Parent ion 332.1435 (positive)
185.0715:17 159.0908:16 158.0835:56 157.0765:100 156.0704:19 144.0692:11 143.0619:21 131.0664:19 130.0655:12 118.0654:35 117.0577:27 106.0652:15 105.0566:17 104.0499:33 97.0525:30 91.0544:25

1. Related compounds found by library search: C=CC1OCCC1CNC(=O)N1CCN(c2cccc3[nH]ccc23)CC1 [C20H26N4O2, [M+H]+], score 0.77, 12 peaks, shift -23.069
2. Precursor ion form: [M+H]+
3. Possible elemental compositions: C17H21N3O2S (+2.3 ppm), C9H25N5O4S2 (+4.3 ppm), C22H21NS (-9.8 ppm); 55 CHNOPSFCl formulas within 10 ppm
4. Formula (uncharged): C17H21N3O2S
5. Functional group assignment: amide; aniline nitrogen; thioether; benzene ring
6. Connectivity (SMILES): Cc1cc(CNc2cccc(C(=O)N3CCSCC3)c2C)no1
7. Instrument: Bruker timsTOF Pro 2
8. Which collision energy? 60 eV
9. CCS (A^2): 179.2
